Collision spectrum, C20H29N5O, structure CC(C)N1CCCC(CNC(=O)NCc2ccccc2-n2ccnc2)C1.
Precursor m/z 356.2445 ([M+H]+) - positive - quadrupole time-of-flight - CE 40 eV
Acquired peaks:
#Ion m/z	rel. int.	ion
86.0977	26	C5H12N+
96.0817	24	C6H10N+
98.0978	41	C6H12N+
130.0660	32
140.1442	111	C9H18N+
141.1033	144	C7H13N2O+
157.0769	143	C10H9N2+
157.1711	111	C9H21N2+
174.1036	74	C10H12N3+
183.1501	351	C10H19N2O+
200.0825	999	C11H10N3O+
356.2449	22	C20H30N5O+
CCS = 181.4
